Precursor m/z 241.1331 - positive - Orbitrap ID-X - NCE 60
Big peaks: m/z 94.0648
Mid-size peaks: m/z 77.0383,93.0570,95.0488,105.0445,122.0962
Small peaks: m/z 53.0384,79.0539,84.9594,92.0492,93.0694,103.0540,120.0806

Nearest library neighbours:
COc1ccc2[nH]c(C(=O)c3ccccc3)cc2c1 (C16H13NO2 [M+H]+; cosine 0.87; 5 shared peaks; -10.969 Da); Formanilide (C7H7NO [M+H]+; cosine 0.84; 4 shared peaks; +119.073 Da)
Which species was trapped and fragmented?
[M+H]+
Neutral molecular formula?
C15H16N2O
Parent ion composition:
C15H17N2O+
Are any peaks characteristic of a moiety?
77.0383 = phenyl
Write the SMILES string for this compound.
CCc1ccc(NC(=O)Nc2ccccc2)cc1
Proper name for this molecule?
INH14
